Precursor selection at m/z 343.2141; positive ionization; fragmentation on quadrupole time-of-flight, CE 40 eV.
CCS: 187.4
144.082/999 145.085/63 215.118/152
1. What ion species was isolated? [M+H]+
2. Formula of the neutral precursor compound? C19H26N4O2
3. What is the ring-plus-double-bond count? 9
4. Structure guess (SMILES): O=C(Cn1cc(C)c2ccccc21)NCCN1CCN(C(C)=O)CC1
5. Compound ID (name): N-[2-(4-acetylpiperazin-1-yl)ethyl]-2-(3-methyl-1H-indol-1-yl)acetamide
